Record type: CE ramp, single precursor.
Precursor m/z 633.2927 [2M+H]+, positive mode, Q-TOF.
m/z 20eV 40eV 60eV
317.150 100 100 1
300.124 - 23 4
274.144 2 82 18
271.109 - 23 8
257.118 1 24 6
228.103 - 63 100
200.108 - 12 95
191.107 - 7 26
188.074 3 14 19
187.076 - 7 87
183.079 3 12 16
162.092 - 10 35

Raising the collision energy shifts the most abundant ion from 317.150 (C17H21N2O4+) to 228.103 (C14H14NO2+).
What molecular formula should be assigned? C17H20N2O4. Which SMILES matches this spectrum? C=CCOc1ccc(C2NC(=O)NC(C)=C2C(=O)OCC)cc1.
